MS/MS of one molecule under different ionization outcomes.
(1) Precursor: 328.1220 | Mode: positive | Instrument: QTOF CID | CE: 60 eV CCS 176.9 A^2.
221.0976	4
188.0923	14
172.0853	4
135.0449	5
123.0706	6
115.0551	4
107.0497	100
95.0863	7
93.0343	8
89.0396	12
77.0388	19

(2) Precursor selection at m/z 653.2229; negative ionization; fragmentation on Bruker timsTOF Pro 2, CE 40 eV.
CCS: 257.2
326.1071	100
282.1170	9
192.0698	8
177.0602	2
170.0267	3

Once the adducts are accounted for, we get 327.1147 from 328.1220 as [M+H]+; 327.1151 from 653.2229 as [2M-H]-.
Which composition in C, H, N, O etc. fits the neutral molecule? C15H21NO5S. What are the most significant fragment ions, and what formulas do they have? from the [M+H]+ precursor, 107.0497 C7H7O+; 95.0863 C7H11+; 93.0343 C6H5O+; 89.0396 C7H5+; 77.0388 C6H5+. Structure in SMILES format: c1(CNS(=O)(=O)CCC2CCOCC2)ccc(C(=O)O)cc1.
